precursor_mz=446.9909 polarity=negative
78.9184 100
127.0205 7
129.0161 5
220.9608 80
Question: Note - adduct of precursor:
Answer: [M-H]-
Question: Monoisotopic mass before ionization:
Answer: 447.9980
Question: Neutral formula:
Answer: C20H17BrO5S
Question: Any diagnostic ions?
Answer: 78.9184 = bromide
Question: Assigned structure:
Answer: COc1ccc(C(=O)CS(=O)(=O)c2ccc(Br)c3ccccc23)cc1OC
Question: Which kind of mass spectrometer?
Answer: Orbitrap ID-X
Question: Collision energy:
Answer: NCE 60
